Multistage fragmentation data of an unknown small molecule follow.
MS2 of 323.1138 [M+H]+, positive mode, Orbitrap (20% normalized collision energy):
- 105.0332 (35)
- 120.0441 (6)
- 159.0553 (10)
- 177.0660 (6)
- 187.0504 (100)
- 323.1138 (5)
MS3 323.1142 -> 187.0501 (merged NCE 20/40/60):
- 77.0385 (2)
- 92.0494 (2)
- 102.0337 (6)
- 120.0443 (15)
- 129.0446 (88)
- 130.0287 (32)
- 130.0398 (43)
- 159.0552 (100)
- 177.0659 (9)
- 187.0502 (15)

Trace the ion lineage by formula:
C17H15N4O3+ -(C7H8N2O)-> C10H7N2O2+
{"formula": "C17H14N4O3", "smiles": "O=C(Cn1cnc2ccccc2c1=O)NNC(=O)c1ccccc1"}
